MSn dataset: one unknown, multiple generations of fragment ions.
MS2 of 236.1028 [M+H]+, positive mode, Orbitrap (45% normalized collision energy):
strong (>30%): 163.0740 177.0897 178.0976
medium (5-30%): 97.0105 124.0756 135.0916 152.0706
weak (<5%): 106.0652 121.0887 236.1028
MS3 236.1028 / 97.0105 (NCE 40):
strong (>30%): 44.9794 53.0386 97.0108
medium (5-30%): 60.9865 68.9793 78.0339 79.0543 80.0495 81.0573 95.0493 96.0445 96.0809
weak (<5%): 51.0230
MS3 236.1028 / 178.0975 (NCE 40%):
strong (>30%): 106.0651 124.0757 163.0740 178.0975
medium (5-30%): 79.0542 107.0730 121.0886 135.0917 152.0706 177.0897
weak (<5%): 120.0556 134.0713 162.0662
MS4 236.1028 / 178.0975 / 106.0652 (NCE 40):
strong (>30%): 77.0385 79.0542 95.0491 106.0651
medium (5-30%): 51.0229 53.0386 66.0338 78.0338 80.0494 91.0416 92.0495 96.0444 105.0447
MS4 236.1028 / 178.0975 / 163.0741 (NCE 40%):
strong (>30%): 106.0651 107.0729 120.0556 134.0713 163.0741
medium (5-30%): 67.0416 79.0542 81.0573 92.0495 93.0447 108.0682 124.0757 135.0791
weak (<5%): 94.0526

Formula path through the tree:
C11H14N3O3+, minus C2H2O2 gives C9H12N3O+, minus CH3 gives C8H9N3O+
1. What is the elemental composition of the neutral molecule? C11H13N3O3
2. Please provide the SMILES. Cc1cc(C)c2c(OCC(=O)O)nn(C)c2n1
